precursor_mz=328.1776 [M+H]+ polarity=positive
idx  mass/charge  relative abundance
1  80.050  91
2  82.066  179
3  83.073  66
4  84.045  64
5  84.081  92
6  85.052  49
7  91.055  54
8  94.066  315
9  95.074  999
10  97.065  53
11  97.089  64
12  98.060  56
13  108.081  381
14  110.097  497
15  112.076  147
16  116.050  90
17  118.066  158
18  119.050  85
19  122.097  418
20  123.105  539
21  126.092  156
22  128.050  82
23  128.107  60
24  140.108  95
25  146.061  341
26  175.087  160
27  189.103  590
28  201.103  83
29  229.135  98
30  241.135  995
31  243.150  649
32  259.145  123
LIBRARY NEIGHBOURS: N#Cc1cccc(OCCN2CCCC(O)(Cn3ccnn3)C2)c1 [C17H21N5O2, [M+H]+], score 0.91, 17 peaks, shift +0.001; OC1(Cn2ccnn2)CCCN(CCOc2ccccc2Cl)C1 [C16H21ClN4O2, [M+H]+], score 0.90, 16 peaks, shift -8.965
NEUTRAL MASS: 327.1695
CANDIDATE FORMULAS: C17H21N5O2 (+2.4 ppm), C13H29NO6S (-3.8 ppm), C13H27ClFN3O3 (-6.6 ppm); 31 CHNOPSFCl formulas within 10 ppm
FORMULA: C17H21N5O2
SMILES: N#Cc1ccc(OCCN2CCCC(O)(Cn3ccnn3)C2)cc1
INSTRUMENT: Bruker timsTOF Pro 2
COLLISION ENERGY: 40 eV
CCS: 179.6
